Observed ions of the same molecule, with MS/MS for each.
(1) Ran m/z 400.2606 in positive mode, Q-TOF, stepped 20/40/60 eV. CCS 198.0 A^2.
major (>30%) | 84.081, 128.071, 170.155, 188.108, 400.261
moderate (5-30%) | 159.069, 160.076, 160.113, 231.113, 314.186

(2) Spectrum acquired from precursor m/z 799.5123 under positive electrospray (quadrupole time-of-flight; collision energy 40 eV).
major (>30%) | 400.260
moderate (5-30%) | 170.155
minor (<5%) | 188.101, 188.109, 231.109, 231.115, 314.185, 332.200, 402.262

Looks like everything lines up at 399.2533 from 400.2606 as [M+H]+, 399.2525 from 799.5123 as [2M+H]+ neutral.
formula	C23H33N3O3
fragments	from the [2M+H]+ precursor, 400.260 C23H34N3O3+; 188.109 C12H14NO+; 170.155 C10H20NO+
smiles	CCOc1cccc2[nH]cc(CCNC(=O)N3CCC(OC4CCCC4)CC3)c12
